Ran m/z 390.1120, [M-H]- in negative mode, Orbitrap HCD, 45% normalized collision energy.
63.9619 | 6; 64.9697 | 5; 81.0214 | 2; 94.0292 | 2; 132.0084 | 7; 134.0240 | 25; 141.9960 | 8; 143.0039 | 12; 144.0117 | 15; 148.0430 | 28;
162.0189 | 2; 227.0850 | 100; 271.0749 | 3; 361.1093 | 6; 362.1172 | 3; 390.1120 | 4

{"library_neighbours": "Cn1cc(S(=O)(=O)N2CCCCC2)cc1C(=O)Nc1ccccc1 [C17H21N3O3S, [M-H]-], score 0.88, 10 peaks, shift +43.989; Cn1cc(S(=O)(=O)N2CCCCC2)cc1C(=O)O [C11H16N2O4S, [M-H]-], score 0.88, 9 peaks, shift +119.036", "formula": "C18H21N3O5S", "fragments": "227.0850 C10H15N2O2S-, 148.0430 C5H10NO2S-, 134.0240 C7H4NO2-", "groups": "amide, sulfonamide, benzene ring, piperidine", "smiles": "Cn1cc(S(=O)(=O)N2CCCCC2)cc1C(=O)Nc1ccc2c(c1)OCO2"}
